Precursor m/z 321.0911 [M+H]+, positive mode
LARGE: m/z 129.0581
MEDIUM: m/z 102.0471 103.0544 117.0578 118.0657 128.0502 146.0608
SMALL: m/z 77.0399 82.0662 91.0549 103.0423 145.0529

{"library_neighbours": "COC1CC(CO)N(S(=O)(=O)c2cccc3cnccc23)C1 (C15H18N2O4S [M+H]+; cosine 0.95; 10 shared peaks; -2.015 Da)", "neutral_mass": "320.0831", "candidate_formulas": "C15H16N2O4S (+2.3 ppm), C10H16F4N2O3S (+6.4 ppm), C12H20N2O4S2 (-8.2 ppm); 81 CHNOPSFCl formulas within 10 ppm", "formula": "C15H16N2O4S", "fragments": "129.0581 C9H7N+, 128.0502 C9H6N+", "smiles": "CC1CCC(C(=O)O)N1S(=O)(=O)c1cccc2cnccc12", "instrument": "Bruker timsTOF Pro 2", "collision_energy": "60 eV", "ccs": "170.2"}
